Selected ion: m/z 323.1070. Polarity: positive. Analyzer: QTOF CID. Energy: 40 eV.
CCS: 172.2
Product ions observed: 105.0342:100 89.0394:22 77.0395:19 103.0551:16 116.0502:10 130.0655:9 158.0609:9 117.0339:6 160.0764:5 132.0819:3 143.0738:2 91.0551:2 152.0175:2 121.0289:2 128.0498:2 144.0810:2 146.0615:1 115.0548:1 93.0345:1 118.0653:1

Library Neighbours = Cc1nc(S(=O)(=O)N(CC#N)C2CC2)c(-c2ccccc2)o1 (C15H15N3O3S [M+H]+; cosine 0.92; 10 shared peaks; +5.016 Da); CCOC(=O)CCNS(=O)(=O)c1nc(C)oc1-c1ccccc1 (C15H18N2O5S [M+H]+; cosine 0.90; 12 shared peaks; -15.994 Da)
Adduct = [M+H]+
Formula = C15H18N2O4S
Precursor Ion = C15H19N2O4S+
Rdbe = 8
Smiles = CCOC1CN(S(=O)(=O)c2nc(C)oc2-c2ccccc2)C1
